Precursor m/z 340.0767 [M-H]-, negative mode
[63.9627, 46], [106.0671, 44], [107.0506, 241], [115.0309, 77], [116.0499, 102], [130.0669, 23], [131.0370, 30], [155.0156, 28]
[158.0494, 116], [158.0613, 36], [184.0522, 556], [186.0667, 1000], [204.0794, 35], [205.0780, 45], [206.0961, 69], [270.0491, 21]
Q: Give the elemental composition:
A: C17H15N3O3S
Q: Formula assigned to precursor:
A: C17H14N3O3S-
Q: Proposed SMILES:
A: Cc1ccc(S(=O)(=O)Nc2cccc(-c3ccc(=O)[nH]n3)c2)cc1
Q: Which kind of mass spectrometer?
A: Bruker timsTOF Pro 2
Q: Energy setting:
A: 60 eV
Q: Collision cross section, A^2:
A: 182.1
